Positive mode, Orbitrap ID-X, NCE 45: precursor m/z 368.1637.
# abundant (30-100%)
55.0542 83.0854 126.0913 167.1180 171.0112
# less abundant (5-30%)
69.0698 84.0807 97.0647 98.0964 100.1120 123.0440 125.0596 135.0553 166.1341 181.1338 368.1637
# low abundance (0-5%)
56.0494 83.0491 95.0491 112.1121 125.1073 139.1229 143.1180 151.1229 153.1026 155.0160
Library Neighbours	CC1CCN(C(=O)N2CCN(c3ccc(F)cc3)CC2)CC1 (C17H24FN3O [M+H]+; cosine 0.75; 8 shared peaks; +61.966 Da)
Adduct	[M+H]+
Neutral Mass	367.1566
Formula	C17H25N3O4S
Smiles	COc1ccc(S(=O)(=O)N2CC(NC(=O)N3CCC(C)CC3)C2)cc1
